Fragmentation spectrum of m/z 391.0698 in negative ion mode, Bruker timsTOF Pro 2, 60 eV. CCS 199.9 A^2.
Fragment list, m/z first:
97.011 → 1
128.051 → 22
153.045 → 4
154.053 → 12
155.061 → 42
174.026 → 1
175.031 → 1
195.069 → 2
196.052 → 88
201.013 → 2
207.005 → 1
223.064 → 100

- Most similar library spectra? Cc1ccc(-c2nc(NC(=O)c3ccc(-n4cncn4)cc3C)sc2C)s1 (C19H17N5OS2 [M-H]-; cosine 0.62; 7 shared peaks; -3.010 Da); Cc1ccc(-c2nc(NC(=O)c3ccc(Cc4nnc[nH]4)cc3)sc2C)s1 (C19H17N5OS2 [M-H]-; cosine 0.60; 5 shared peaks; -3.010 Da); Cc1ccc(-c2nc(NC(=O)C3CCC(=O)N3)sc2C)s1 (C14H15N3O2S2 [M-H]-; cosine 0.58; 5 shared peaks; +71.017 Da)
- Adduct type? [M-H]-
- Possible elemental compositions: C20H16N4OS2 (+1.3 ppm), C17H12ClF3N6 (+1.7 ppm), C16H21FO6S2 (+1.8 ppm), C10H11F3N10O2S (+8.0 ppm); 203 CHNOPSFCl formulas within 10 ppm
- Write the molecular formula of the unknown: C20H16N4OS2
- Main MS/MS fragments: 196.052 C11H6N3O-, 155.061 C10H7N2-, 154.053 C10H6N2-, 153.045 C10H5N2-
- Report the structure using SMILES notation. Cc1ccc(-c2nc(NC(=O)c3ccccc3-c3cncnc3)sc2C)s1
- Substance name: N-[5-methyl-4-(5-methylthiophen-2-yl)-1,3-thiazol-2-yl]-2-(pyrimidin-5-yl)benzamide
